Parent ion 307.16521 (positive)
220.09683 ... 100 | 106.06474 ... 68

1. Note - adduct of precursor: [M+H]+
2. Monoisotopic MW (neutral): 306.1580
3. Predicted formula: C16H22N2O4
4. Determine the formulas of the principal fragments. 220.09683 C12H14NO3+; 106.06474 C7H8N+
5. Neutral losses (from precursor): C4H9NO (morpholine) to 220.09683
6. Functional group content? carboxylic acid; amide; tertiary amine; benzene ring; morpholine
7. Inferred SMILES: O=C(CCCC(=O)O)Nc1ccc(CN2CCOCC2)cc1
8. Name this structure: 5-{[4-(morpholin-4-ylmethyl)phenyl]amino}-5-oxopentanoic acid
9. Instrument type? Orbitrap ID-X
10. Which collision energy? NCE 20%
